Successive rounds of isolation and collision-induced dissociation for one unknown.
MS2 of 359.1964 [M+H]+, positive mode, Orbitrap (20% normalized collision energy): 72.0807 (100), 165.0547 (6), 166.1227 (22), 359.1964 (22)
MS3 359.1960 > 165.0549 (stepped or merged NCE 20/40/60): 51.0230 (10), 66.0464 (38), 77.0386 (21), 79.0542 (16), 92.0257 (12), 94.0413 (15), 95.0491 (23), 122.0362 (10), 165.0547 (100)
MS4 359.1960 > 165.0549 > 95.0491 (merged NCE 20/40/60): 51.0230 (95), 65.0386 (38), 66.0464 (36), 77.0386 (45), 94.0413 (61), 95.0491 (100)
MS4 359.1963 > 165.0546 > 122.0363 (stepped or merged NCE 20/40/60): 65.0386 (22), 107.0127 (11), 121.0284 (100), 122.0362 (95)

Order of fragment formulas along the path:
C20H27N2O4+ -(C11H18N2O)-> C9H9O3+ -(C3H2O2)-> C6H7O+
C20H27N2O4+ -(C11H18N2O)-> C9H9O3+ -(C2H3O)-> C7H6O2+
Formula	C20H26N2O4
Class	Benzene and substituted derivatives / Benzoic acids and derivatives
Smiles	COc1ccc(C(=O)NCc2ccc(OCCN(C)C)cc2)cc1OC
Name	Itopride
